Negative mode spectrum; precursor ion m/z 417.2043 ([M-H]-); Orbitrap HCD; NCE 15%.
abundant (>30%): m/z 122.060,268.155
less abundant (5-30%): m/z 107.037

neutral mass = 418.2117
formula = C23H26N6O2
smiles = COc1ccccc1NC(=O)Nc1cccc(-c2ccc(N3CCN(C)CC3)nn2)c1
